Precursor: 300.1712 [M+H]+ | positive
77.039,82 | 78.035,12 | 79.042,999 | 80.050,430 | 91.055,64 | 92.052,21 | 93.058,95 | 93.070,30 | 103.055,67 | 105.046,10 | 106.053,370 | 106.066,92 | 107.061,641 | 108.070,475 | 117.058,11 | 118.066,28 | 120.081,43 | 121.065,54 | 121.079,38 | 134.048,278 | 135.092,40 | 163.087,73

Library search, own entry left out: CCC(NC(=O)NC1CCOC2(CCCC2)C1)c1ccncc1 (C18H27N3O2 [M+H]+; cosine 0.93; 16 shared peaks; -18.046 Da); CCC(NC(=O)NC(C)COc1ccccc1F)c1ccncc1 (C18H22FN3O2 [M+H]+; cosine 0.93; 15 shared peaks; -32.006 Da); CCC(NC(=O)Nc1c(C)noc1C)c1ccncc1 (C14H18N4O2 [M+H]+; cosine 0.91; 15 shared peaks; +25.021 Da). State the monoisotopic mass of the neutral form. 299.1634. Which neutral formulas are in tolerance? C17H21N3O2 (+1.8 ppm), C14H22FN3O3 (-2.0 ppm), C12H22ClN7 (+4.7 ppm), C14H25N3O2S (-9.4 ppm); 23 CHNOPSFCl formulas within 10 ppm. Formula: C17H21N3O2. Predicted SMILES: CCC(NC(=O)NCCc1ccc(O)cc1)c1ccncc1. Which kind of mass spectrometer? Bruker timsTOF Pro 2. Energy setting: 60 eV. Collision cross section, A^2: 167.2.
